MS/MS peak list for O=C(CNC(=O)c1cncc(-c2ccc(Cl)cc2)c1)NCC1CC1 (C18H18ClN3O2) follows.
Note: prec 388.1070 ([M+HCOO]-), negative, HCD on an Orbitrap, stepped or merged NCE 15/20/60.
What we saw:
strong (>30%): 342.1011 [C18H17ClN3O2-]
medium (5-30%): 41.9981 [CNO-] 153.0663 [C7H9N2O2-] 188.0265 [C11H7ClN-]
weak (<5%): 125.0714 [C6H9N2O-] 44.9977
